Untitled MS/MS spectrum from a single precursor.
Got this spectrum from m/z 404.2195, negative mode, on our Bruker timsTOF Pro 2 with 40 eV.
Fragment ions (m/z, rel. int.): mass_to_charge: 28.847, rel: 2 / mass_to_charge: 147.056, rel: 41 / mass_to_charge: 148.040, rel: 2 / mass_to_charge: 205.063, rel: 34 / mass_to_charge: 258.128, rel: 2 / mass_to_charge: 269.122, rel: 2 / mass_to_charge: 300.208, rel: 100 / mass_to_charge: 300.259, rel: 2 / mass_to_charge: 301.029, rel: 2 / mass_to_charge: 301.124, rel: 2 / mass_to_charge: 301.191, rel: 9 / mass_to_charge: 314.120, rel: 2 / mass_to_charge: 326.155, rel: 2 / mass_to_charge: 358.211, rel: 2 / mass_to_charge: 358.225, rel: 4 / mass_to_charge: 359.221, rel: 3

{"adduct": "[M+HCOO]-", "neutral_mass": "359.2209", "precursor_ion": "C21H30N3O5-", "fragments": "300.208 C18H26N3O-; 205.063 C10H9N2O3-; 147.056 C8H7N2O-", "formula": "C20H29N3O3", "rdbe": "8", "groups": "amide, urea, benzene ring, piperidine", "smiles": "NC(=O)COc1cccc(CNC(=O)N2CCC(C3CCCC3)CC2)c1", "name": "N-{[3-(carbamoylmethoxy)phenyl]methyl}-4-cyclopentylpiperidine-1-carboxamide"}
